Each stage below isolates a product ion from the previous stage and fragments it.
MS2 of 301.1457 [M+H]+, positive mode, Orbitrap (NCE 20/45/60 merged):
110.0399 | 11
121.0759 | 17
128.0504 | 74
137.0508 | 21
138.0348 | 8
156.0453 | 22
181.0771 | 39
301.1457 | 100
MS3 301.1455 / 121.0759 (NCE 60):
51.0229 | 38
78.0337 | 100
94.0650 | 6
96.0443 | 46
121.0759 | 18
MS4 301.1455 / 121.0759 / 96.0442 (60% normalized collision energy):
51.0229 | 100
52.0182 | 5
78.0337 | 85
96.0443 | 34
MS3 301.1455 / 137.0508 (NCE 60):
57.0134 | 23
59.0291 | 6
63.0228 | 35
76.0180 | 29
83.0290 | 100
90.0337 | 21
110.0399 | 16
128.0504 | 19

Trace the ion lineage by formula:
C16H18FN4O+, minus C9H9FN2O gives C7H9N2+
C16H18FN4O+, minus C9H12N2O gives C7H6FN2+
1. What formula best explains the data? C16H17FN4O
2. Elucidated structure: Fc1ccc(C(=O)N2CCN(c3ccccn3)CC2)nc1C
